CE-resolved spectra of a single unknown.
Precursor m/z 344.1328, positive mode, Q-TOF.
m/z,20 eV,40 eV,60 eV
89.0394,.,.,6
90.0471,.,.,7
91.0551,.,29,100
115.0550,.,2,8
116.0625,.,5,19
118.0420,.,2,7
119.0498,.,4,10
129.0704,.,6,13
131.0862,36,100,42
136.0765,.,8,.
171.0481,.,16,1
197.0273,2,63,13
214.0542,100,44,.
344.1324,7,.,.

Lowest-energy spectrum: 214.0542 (C9H12NO3S+) on top. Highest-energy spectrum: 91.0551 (C7H7+) on top.
Which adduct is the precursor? [M+H]+
Top-ranked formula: C19H21NO3S
Q: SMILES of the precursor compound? Cc1ccc(C(=O)NC2(C)Cc3ccccc3C2)cc1S(C)(=O)=O
